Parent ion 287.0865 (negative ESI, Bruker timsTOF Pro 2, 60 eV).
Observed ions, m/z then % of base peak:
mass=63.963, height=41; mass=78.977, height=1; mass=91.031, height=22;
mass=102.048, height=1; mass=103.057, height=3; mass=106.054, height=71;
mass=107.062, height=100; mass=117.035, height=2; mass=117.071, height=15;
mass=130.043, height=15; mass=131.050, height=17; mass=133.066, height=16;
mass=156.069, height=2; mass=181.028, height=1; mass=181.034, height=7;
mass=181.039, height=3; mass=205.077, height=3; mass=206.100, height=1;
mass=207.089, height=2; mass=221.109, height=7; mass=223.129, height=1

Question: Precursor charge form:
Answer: [M-H]-
Question: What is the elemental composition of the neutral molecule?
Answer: C15H16N2O2S
Question: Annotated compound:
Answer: N-(3-methylpyridin-4-yl)-2,3-dihydro-1H-indene-5-sulfonamide
Question: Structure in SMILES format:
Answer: Cc1cnccc1NS(=O)(=O)c1ccc2c(c1)CCC2
